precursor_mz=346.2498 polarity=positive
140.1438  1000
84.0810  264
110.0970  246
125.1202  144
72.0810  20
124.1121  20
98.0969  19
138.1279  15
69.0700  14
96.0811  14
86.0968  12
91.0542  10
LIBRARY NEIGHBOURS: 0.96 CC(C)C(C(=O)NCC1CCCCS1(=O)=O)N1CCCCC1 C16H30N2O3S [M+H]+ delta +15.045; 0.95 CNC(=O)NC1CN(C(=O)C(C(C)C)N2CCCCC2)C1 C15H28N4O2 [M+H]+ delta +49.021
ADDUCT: [M+H]+
NEUTRAL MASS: 345.2416
CANDIDATE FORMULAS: C20H31N3O2 (+2.6 ppm), C17H35N3O2S (-7.2 ppm), C18H30F3N3 (+9.7 ppm); 14 CHNOPSFCl formulas within 10 ppm
FORMULA: C20H31N3O2
FRAGMENTS: 140.1438 C9H18N+, 125.1202 C8H15N+, 110.0970 C7H12N+, 84.0810 C5H10N+
SMILES: CC(C)C(C(=O)NCc1cccc(C(=O)N(C)C)c1)N1CCCCC1
INSTRUMENT: Bruker timsTOF Pro 2
COLLISION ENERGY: 60 eV
CCS: 186.0
